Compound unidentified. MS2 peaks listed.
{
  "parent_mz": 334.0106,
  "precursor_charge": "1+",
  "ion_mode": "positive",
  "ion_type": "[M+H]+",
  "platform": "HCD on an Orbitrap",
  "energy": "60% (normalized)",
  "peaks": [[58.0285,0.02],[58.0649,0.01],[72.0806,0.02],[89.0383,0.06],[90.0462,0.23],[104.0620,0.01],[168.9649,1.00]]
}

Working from [M+H]+: M = 334.0106 - 1.0073 = 333.0033 Da.
Elemental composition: C12H16BrNO3S, -0.3 ppm, RDBE 5.
Peak-by-peak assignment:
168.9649 C7H6Br+, loss of C5H11NO3S
90.0462 C7H6+, loss of C5H11BrNO3S
89.0383 C7H5+, loss of C5H12BrNO3S
Conclusion: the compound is CCN(C)C(=O)CS(=O)(=O)Cc1ccc(Br)cc1, formula C12H16BrNO3S.
